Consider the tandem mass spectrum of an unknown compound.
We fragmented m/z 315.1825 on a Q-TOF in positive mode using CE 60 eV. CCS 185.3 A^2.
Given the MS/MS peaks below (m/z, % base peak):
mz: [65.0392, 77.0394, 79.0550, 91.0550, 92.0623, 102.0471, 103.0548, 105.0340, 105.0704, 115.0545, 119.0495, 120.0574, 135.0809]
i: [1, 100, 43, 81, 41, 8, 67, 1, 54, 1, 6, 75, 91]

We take [M+H]+, so the intact neutral weighs 315.1825 - 1.0073 = 314.1752 Da.
For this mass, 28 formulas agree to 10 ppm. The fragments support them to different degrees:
C14H23FN4O3 -0.6 ppm, 100%
C10H22N10S +0.8 ppm, 100%
C17H22N4O2 +3.0 ppm, 100%
C12H23ClN8 +5.7 ppm, 100%
C12H20F2N8 -8.5 ppm, 100%
Explained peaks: C17H22N4O2 ties C10H22N10S. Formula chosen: C17H22N4O2 (+3.0 ppm, RDBE 9).
Can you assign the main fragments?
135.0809 C9H11O+, loss of C8H12N4O
120.0574 C6H6N3+, loss of C11H17NO2
103.0548 C8H7+, loss of C9H16N4O2
91.0550 C7H7+, loss of C10H16N4O2; benzyl/tropylium
77.0394 C6H5+, loss of C11H18N4O2; phenyl
Fragments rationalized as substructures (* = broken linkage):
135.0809 *Cc1ccc(C)c(OC)c1
120.0574 *CCN(*)c1cnn(C)c1
103.0548 *Cc1ccc(C)c(*)c1
91.0550 *c1ccc(C)c(*)c1
Correct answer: COc1cc(CNC2CCN(c3cnn(C)c3)C2=O)ccc1C with formula C17H22N4O2
